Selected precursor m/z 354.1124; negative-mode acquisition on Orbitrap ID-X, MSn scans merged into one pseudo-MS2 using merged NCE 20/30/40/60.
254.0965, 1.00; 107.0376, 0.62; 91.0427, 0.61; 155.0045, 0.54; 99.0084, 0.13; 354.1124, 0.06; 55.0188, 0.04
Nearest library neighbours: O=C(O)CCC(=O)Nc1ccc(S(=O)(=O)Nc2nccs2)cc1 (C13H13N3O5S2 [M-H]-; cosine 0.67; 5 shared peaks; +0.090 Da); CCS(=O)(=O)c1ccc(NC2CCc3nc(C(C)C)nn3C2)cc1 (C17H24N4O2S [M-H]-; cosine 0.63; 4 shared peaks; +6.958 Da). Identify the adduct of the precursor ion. [M-H]-. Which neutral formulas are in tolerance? C16H14FN7O2 (+1.1 ppm), C15H21N3O5S (-1.5 ppm), C15H27ClFNOS2 (-2.8 ppm); 39 CHNOPSFCl formulas within 5 ppm. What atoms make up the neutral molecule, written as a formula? C15H21N3O5S. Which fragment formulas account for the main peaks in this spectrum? 254.0965 C11H16N3O2S-; 155.0045 C6H5NO2S-; 99.0084 C4H3O3-; 91.0427 C6H5N-; 55.0188 C3H3O-. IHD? 7. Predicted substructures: carboxylic acid, amide, tertiary amine, sulfonamide, benzene ring, piperazine. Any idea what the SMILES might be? CN1CCN(S(=O)(=O)c2ccc(NC(=O)CCC(=O)O)cc2)CC1.
